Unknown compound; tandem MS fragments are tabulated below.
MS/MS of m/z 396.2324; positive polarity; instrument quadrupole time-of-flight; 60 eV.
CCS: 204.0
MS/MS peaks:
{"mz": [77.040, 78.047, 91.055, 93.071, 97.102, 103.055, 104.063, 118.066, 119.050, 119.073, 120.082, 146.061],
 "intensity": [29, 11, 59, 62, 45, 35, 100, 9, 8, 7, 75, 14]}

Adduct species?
[M+H]+
Mass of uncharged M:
395.2243
Q: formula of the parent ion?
C20H34N3O3S+
For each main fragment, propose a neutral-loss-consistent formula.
120.082 C8H10N+, 104.063 C8H8+, 93.071 C7H9+
Suggest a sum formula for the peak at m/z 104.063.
C8H8+
Which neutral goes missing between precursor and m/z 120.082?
C12H24N2O3S
Diagnostic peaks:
91.055 = benzyl/tropylium, 77.040 = phenyl
Molecular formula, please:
C20H33N3O3S
RDBE:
6
Please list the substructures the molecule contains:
sulfonamide; urea; benzene ring
SMILES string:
CC1CCC(N(C)C(=O)NCc2ccc(CS(=O)(=O)NC(C)C)cc2)CC1
